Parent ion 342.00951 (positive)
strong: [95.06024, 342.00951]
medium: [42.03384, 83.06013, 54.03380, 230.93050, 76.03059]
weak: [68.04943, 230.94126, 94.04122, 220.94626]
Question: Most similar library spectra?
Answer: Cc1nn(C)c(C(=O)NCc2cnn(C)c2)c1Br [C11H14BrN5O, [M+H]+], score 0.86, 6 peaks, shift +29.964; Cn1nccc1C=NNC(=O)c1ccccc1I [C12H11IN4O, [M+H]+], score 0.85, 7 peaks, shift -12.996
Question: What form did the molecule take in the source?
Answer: [M+H]+
Question: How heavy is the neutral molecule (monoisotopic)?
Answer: 341.0025
Question: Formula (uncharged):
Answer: C12H12IN3O
Question: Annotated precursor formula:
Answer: C12H13IN3O+
Question: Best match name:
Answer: 3-iodo-N-[(1-methyl-1H-pyrazol-4-yl)methyl]benzamide
Question: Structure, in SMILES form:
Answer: Cn1cc(CNC(=O)c2cccc(I)c2)cn1
Question: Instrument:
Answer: Orbitrap ID-X, MSn scans merged into one pseudo-MS2
Question: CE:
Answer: NCE 20/30/40/60 merged
